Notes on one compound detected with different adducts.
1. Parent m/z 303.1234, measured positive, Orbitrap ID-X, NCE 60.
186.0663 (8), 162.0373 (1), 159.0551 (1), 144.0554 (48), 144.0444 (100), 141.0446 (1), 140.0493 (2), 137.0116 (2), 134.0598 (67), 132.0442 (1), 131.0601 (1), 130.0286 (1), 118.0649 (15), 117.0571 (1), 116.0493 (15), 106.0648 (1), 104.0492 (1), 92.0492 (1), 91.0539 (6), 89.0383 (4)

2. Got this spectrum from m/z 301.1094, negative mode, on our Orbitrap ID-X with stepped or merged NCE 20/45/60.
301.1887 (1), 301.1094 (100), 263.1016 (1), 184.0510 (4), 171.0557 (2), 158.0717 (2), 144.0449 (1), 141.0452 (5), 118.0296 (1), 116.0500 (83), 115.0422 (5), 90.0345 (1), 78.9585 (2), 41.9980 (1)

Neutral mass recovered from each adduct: 302.1161 from 303.1234 as [M+H]+; 302.1167 from 301.1094 as [M-H]-.
FORMULA: C18H14N4O
FRAGMENTS: from the [M+H]+ precursor, 186.0663 C10H8N3O+, 144.0444 C9H6NO+, 118.0649 C8H8N+, 116.0493 C8H6N+
SMILES: O=C(Nc1cn[nH]c1-c1ccccc1)c1ccc2[nH]ccc2c1
